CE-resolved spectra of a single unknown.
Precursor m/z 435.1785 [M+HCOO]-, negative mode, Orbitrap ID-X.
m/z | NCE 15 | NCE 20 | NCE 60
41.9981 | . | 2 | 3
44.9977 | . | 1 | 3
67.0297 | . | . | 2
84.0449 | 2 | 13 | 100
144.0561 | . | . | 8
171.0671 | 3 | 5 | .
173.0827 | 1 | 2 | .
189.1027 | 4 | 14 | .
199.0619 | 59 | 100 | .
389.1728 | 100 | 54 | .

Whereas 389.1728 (C21H21N6O2-) is the most intense fragment under gentle conditions, 84.0449 (C4H6NO-) prevails under harsh ones.
Fragments	389.1728 C21H21N6O2-, 199.0619 C10H7N4O-, 189.1027 C11H13N2O-, 84.0449 C4H6NO-
Formula	C21H22N6O2
Smiles	O=C(NCc1ccc(-n2ccnc2)nc1)Nc1ccc(CN2CCCC2=O)cc1
